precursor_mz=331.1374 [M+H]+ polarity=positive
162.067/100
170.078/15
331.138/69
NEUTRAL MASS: 330.1292
CANDIDATE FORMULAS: C12H22N6OS2 (+1.4 ppm), C17H16F2N4O (+2.7 ppm), C15H22O8 (-4.1 ppm), C20H15FN4 (+6.2 ppm), C16H26O3S2 (-6.7 ppm); 56 CHNOPSFCl formulas within 10 ppm
FORMULA: C17H16F2N4O
FRAGMENTS: 170.078 C9H10F2N+, 162.067 C8H8N3O+
SMILES: O=C(Nc1cnc(C2CC2)nc1)N1CCc2c(F)cc(F)cc2C1
INSTRUMENT: Bruker timsTOF Pro 2
COLLISION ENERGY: 20 eV
CCS: 183.0
